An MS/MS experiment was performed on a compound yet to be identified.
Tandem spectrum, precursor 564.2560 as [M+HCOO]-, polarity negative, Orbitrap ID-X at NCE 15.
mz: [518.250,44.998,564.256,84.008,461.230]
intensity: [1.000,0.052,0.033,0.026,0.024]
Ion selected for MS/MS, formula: C28H34N7O6-
What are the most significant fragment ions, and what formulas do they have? 518.250 C27H32N7O4-; 44.998 CHO2-
Peak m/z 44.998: CHO2-
Mass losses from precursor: CH2O2 (formic acid from the adduct) to 518.250
State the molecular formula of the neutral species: C27H33N7O4
Superclass/class: N-phenylureas
Can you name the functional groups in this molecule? urea, benzene ring, morpholine, pyrazole, pyrimidine
Predicted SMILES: CNC(=O)Nc1ccc(-c2nc(N3CC4CCC(C3)O4)c3cnn(C4CCC5(CC4)OCCO5)c3n2)cc1
